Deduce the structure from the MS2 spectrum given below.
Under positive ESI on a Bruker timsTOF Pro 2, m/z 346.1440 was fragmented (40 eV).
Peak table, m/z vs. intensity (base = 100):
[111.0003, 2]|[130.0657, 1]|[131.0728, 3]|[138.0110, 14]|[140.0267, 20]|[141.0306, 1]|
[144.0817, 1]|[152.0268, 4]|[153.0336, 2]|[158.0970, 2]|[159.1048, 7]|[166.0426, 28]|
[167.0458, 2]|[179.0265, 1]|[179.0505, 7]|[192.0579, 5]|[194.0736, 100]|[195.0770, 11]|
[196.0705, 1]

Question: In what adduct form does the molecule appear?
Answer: [M+H]+
Question: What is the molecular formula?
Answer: C17H20ClN5O
Question: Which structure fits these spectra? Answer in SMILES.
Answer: CN(C(=O)c1nccnc1N)C1CCN(c2ccc(Cl)cc2)CC1
